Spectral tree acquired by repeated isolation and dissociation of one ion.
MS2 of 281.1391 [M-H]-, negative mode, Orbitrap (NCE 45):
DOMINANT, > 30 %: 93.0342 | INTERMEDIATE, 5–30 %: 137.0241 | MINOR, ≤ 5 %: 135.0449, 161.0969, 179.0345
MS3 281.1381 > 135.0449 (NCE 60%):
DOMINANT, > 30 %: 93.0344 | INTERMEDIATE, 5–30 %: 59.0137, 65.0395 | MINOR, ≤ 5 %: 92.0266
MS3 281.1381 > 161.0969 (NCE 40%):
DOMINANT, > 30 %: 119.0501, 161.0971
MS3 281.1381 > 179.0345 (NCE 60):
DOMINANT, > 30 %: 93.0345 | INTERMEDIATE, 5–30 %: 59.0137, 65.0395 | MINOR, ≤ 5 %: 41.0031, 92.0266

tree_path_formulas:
C15H21O5- -(C7H14O3)-> C8H7O2-
C15H21O5- -(C4H8O4)-> C11H13O-
C15H21O5- -(C6H14O)-> C9H7O4-
Formula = C15H22O5
Class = Prenol lipids / Sesquiterpenoids
Np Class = Terpenoids / Sesquiterpenoids
Name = Hydroxysydonic acid
Smiles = CC(C)(O)CCCC(C)(O)c1ccc(C(=O)O)cc1O
